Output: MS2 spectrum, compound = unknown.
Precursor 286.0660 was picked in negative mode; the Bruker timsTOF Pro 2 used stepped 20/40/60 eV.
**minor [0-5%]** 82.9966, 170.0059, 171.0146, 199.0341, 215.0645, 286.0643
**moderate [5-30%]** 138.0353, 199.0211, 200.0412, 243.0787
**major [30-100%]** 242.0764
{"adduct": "[M-H]-", "formula": "C14H13N3O2S", "smiles": "CC(C)n1ncc2c(C(=O)O)cc(-c3cccs3)nc21"}
